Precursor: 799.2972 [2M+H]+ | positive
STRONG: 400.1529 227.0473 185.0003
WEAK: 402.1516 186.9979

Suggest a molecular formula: C19H26ClNO6. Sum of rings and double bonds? 7. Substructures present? carboxylic acid, amide, methoxy, benzene ring, aryl chloride. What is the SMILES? COc1cc(C(=O)N(CCC(=O)O)C2CCOCC2)cc(Cl)c1OC(C)C. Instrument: Bruker timsTOF Pro 2. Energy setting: 20/40/60 eV combined. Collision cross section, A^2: 270.8.
